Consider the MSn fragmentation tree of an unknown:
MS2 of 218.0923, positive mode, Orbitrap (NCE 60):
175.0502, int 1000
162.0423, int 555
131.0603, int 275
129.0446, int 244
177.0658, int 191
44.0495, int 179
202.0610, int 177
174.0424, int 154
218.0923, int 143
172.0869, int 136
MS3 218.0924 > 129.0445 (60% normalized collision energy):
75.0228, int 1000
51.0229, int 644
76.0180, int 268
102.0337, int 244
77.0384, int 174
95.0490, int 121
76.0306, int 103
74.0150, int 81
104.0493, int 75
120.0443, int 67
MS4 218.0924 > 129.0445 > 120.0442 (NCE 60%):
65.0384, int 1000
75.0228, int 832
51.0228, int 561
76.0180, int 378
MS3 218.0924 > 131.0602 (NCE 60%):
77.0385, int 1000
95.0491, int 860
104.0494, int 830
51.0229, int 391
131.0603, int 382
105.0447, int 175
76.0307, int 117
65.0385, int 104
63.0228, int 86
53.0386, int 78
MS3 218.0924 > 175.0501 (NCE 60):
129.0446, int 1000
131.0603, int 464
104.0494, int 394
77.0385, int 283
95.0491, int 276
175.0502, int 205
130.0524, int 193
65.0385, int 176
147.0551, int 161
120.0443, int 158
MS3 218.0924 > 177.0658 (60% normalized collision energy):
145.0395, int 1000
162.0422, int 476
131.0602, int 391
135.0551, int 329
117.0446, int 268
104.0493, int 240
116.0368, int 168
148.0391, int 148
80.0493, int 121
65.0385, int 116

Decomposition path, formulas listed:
C11H12N3O2+ -(C3H7NO2)-> C8H5N2+
C11H12N3O2+ -(C3H5NO2)-> C8H7N2+
C11H12N3O2+ -(C2H5N)-> C9H7N2O2+
C11H12N3O2+ -(C2H3N)-> C9H9N2O2+
Q: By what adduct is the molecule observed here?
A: [M+H]+
Q: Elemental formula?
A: C11H11N3O2
Q: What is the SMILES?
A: CN(C)c1ncnc2cc(C(=O)O)ccc12
Q: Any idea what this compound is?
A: 4-(dimethylamino)quinazoline-7-carboxylic acid
